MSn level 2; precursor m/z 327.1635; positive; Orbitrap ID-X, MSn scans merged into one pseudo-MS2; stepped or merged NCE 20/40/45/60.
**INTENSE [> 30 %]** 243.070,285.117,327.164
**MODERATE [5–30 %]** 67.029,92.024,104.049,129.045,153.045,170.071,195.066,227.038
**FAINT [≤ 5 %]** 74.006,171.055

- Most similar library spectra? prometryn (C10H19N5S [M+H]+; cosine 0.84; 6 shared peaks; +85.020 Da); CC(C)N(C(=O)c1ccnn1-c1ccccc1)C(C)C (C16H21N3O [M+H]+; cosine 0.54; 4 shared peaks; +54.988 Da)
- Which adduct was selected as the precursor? [M+H]+
- Provide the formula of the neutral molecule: C18H22N4S
- Deduced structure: CCCN(CCC)c1nc(SC)nc(-c2ccccc2)c1C#N
